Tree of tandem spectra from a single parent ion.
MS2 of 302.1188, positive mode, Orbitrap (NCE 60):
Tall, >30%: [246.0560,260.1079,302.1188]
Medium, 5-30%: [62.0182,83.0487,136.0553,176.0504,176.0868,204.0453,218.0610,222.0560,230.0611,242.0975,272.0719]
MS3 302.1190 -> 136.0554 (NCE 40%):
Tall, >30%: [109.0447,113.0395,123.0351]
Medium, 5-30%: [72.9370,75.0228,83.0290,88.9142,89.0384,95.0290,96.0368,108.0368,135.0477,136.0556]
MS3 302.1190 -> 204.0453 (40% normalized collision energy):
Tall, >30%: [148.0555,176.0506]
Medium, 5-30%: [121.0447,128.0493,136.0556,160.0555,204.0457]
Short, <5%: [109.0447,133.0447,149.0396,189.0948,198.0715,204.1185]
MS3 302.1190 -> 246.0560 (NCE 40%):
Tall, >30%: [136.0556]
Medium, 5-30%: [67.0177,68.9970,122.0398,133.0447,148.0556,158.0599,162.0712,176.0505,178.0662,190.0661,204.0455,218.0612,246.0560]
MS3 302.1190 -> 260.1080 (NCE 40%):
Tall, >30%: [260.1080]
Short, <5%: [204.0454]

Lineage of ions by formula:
C17H17FNO3+ -(C6H10O)-> C11H7FNO2+
C17H17FNO3+ -(C4H8)-> C13H9FNO3+
C17H17FNO3+ -(C2H2O)-> C15H15FNO2+
1. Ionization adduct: [M+H]+
2. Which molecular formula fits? C17H16FNO3
3. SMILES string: CC1(C)CC(=O)c2c(O)cc(=O)n(-c3ccc(F)cc3)c2C1
